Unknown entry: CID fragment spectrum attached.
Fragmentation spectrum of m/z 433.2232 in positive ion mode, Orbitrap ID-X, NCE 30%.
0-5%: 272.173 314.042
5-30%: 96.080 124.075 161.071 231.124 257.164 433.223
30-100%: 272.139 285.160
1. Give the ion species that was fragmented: [M+H]+
2. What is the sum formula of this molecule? C25H28N4O3
3. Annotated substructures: amide, methoxy, tertiary amine, benzene ring, piperidine
4. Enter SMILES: COc1ccc(-c2noc(C3CCN(CC(=O)Nc4ccc5c(c4)CCC5)CC3)n2)cc1
